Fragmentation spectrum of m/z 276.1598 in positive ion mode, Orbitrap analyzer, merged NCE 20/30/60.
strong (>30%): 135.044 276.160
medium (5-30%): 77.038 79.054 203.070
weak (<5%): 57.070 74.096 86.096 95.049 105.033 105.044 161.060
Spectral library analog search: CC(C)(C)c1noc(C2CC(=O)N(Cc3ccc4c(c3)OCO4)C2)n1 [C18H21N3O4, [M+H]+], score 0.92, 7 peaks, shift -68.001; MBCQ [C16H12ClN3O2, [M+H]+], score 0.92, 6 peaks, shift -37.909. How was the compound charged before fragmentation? [M+H]+. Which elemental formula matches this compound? C16H21NO3. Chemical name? (4E)-N-Isobutyl-5-(1,3-benzodioxol-5-yl)-4-pentenamide. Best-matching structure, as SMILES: CC(C)CNC(=O)CCC=Cc1ccc2c(c1)OCO2.
